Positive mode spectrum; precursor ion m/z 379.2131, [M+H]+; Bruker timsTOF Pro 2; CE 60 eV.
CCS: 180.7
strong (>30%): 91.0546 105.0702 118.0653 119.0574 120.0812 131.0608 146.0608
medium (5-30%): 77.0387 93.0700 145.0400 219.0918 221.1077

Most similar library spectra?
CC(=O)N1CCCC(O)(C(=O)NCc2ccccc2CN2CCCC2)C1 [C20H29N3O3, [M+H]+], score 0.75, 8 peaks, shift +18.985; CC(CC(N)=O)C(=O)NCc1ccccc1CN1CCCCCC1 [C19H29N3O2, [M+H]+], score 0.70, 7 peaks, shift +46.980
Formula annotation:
C22H26N4O2
Give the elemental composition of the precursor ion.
C22H27N4O2+
What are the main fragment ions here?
146.0608 C9H8NO+; 131.0608 C8H7N2+; 120.0812 C8H10N+; 105.0702 C8H9+; 91.0546 C7H7+
Diagnostic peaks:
91.0546 = benzyl/tropylium; 77.0387 = phenyl
Propose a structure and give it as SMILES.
O=C(CCn1cnc2ccccc21)NCc1ccccc1CN1CCOCC1
Compound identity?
3-(1H-1,3-benzodiazol-1-yl)-N-({2-[(morpholin-4-yl)methyl]phenyl}methyl)propanamide
